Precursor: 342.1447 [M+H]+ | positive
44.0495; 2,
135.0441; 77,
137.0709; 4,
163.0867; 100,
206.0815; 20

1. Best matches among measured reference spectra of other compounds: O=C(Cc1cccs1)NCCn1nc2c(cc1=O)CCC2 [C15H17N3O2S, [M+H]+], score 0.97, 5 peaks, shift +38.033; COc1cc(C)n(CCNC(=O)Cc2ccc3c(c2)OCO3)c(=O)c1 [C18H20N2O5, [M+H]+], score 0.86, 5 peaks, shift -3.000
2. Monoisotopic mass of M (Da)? 341.1376
3. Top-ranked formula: C18H19N3O4
4. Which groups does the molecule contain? amide, benzene ring
5. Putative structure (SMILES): O=C(Cc1ccc2c(c1)OCO2)NCCn1nc2c(cc1=O)CCC2
6. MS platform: Orbitrap ID-X
7. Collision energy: NCE 60%
